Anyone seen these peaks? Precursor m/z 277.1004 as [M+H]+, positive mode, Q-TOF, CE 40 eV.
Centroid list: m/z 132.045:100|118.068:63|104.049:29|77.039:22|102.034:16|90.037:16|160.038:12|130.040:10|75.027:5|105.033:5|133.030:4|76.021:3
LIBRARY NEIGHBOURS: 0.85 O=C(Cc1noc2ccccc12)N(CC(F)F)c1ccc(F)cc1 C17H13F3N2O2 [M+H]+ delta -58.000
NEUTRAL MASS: 276.0932
FORMULA: C14H16N2O2S
FRAGMENTS: 132.045 C8H6NO+; 118.068 C5H12NS+; 104.049 C7H6N+; 102.034 C7H4N+; 77.039 C6H5+
SMILES: O=C(Cc1noc2ccccc12)N1CCCSCC1
